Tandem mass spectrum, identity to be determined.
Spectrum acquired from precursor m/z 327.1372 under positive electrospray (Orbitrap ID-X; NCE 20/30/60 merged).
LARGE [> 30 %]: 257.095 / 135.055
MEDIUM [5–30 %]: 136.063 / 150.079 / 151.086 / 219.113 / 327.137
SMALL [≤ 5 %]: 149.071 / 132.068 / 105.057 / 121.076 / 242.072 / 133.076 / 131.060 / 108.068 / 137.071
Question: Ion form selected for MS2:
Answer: [M+H]+
Question: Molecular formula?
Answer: C15H22N2O4S
Question: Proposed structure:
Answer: CC(C)S(=O)(=O)Nc1ccc2c(c1)OCC(C)(C)C(=O)N2C
